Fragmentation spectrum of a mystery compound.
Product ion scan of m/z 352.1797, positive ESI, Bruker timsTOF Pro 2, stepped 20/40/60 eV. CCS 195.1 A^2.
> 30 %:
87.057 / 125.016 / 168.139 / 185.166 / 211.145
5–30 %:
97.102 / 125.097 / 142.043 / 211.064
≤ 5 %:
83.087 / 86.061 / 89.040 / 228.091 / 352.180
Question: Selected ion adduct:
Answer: [M+H]+
Question: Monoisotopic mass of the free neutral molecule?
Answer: 351.1714
Question: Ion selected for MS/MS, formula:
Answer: C18H27ClN3O2+
Question: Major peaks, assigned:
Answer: 211.145 C11H19N2O2+, 185.166 C10H21N2O+, 168.139 C10H18NO+, 125.016 C7H6Cl+, 87.057 C3H7N2O+
Question: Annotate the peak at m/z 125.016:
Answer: C7H6Cl+
Question: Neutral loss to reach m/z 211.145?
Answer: C7H8ClN
Question: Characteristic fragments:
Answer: 125.016 = chlorobenzyl
Question: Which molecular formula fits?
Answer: C18H26ClN3O2
Question: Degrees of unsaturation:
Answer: 7
Question: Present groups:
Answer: amide; urea; benzene ring; aryl chloride
Question: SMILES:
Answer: O=C(CC1CCCCC1)NCCNC(=O)NCc1ccc(Cl)cc1
